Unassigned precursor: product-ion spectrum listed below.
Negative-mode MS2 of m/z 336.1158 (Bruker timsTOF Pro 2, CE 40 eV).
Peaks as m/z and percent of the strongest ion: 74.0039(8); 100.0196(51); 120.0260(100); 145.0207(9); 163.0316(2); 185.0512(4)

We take [M-H]-, so the intact neutral weighs 336.1158 + 1.0073 = 337.1231 Da.
Mass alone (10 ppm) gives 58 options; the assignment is C19H16FN3O2, error +1.3 ppm, RDBE 13.
Fragment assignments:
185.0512 C11H6FN2-, loss of C8H9NO2
145.0207 C8H2FN2-, loss of C11H13NO2
120.0260 C7H3FN-, loss of C12H12N2O2
100.0196 C7H2N-, loss of C12H13FN2O2
74.0039 C5N-, loss of C14H15FN2O2
Rough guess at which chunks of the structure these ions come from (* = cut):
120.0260 *c1ccc(F)c(C#N)c1
100.0196 *c1ccc(*)c(C#N)c1
Structure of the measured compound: rac-3-cyano-4-fluoro-N-[(2R,3S)-6-oxo-2-phenylpiperidin-3-yl]benzamide, C19H16FN3O2, N#Cc1cc(C(=O)NC2CCC(=O)NC2c2ccccc2)ccc1F.
